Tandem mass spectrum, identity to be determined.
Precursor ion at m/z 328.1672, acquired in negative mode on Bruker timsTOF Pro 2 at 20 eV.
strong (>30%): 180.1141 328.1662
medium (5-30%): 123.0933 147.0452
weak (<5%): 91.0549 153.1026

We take [M-H]-, so the intact neutral weighs 328.1672 + 1.0073 = 329.1745 Da.
Mass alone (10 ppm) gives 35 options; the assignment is C18H23N3O3, error +1.6 ppm, RDBE 9.
Consistent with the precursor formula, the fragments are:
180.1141 C9H14N3O-, loss of C9H8O2
147.0452 C9H7O2-, loss of C9H15N3O
123.0933 C7H11N2-, loss of C11H11NO3
Give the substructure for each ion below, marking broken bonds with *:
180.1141 *N(C)C(=O)c1cnn(C(C)(C)C)c1
147.0452 *C(Cc1ccccc1)C(=O)O
123.0933 *c1cnn(C(C)(C)C)c1
This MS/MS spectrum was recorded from CN(C(=O)c1cnn(C(C)(C)C)c1)C(Cc1ccccc1)C(=O)O, which has the formula C18H23N3O3.
